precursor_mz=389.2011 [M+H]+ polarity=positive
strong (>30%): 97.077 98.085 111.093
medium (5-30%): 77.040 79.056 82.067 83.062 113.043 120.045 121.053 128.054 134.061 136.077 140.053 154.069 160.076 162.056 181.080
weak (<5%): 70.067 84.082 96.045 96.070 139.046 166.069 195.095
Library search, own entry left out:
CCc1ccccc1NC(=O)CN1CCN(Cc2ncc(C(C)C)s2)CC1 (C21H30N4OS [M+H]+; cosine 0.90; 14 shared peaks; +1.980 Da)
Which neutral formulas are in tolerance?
C15H31F3N4S2 (-1.0 ppm), C20H28N4O2S (+1.4 ppm), C17H27ClF2N6 (-4.0 ppm), C11H27F2N8O3P (+6.8 ppm); 84 CHNOPSFCl formulas within 10 ppm
From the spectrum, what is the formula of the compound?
C20H28N4O2S
Proposed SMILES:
COc1ccccc1NC(=O)CN1CCN(Cc2ncc(C(C)C)s2)CC1
Instrument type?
Bruker timsTOF Pro 2
Which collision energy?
60 eV
Collision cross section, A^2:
201.1
